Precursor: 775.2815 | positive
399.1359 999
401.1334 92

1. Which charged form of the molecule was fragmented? [2M+Na]+
2. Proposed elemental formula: C19H24N2O4S
3. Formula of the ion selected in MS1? C38H48N4NaO8S2+
4. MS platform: Bruker timsTOF Pro 2
5. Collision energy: 20 eV
6. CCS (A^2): 275.3
